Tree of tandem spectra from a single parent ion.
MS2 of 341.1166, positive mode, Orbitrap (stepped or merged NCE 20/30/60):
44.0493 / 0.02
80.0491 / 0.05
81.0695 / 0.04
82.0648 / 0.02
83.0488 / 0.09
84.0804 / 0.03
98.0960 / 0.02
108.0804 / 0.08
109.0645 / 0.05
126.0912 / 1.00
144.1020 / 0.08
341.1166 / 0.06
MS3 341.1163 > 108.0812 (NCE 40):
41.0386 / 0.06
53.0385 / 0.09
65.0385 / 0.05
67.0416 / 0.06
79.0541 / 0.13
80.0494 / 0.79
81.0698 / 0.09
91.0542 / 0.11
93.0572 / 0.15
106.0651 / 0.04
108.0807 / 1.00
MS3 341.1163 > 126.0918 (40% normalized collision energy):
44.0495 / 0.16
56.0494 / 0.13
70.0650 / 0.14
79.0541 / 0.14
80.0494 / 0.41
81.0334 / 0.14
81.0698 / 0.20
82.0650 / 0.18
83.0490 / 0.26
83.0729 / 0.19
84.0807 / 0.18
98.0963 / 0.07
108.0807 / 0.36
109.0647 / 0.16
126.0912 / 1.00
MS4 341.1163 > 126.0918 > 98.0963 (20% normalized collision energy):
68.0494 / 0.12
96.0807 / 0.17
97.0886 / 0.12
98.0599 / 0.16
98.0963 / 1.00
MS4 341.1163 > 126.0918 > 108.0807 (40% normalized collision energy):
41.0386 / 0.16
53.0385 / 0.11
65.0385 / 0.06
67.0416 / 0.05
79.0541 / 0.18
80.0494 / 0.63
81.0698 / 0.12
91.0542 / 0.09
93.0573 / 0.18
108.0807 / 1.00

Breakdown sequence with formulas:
C15H21N2O5S+ -(C8H11NO5S)-> C7H10N+
C15H21N2O5S+ -(C8H9NO4S)-> C7H12NO+ -(CO)-> C6H12N+
C15H21N2O5S+ -(C8H9NO4S)-> C7H12NO+ -(H2O)-> C7H10N+
{"adduct": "[M+H]+", "formula": "C15H20N2O5S", "smiles": "CS(=O)(=O)c1ccc(NC(=O)N2CCCC(CC(=O)O)C2)cc1"}
